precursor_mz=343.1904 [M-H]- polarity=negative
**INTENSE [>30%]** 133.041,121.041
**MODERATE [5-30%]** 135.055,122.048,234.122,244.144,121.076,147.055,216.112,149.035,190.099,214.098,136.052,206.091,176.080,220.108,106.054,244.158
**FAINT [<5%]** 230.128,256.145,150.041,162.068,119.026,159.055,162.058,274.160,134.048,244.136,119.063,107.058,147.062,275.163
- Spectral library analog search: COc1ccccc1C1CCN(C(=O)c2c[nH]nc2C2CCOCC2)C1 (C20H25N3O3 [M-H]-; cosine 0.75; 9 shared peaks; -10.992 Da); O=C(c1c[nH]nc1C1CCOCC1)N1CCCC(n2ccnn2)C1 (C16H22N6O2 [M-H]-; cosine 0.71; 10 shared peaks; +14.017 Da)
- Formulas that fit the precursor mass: C9H29ClN10S (-2.7 ppm), C17H24N6O2 (+4.7 ppm), C22H24N4 (-7.0 ppm); 34 CHNOPSFCl formulas within 10 ppm
- What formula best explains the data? C17H24N6O2
- Formula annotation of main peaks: 190.099 C10H12N3O-; 149.035 C7H5N2O2-; 136.052 C6H6N3O-; 133.041 C7H5N2O-; 121.041 C6H5N2O-
- Substructures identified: amide; piperidine; pyrazole
- Structure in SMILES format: O=C(c1c[nH]nc1C1CCOCC1)N1CCCC(Cn2ccnn2)C1
- Instrument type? Bruker timsTOF Pro 2
- Collision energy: 60 eV
- CCS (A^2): 182.4
